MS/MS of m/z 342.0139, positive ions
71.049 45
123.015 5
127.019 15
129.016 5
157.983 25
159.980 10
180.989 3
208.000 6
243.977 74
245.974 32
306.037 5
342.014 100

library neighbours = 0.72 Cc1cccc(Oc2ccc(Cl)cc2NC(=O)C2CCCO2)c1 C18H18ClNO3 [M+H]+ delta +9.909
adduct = [M+H]+
formula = C13H12ClN3O2S2
groups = amide; benzene ring; aryl chloride
smiles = O=C(Nc1ccc(Sc2nncs2)c(Cl)c1)C1CCCO1
instrument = Bruker timsTOF Pro 2
collision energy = 20/40/60 eV combined
ccs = 179.8
